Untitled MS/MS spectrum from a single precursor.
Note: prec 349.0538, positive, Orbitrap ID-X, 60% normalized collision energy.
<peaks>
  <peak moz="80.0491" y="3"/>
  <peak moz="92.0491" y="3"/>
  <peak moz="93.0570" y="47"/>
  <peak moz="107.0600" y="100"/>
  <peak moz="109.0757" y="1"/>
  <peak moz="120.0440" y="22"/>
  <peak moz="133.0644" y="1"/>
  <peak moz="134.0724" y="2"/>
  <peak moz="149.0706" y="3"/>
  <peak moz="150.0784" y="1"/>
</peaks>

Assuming [M+H]+, what neutral mass results? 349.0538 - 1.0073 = 348.0465 Da.
Elemental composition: C16H17BrN2O2, -2.3 ppm, RDBE 9.
The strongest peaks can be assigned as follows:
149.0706 C8H9N2O+, loss of C8H9BrO
120.0440 C7H6NO+, loss of C9H12BrNO
107.0600 C6H7N2+, loss of C10H11BrO2
93.0570 C6H7N+, loss of C10H11BrNO2
80.0491 C5H6N+, loss of C11H12BrNO2
It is 2-(2-bromo-4,6-dimethylphenoxy)-N-(pyridin-3-ylmethyl)acetamide, C16H17BrN2O2; SMILES string Cc1cc(C)c(OCC(=O)NCc2cccnc2)c(Br)c1.
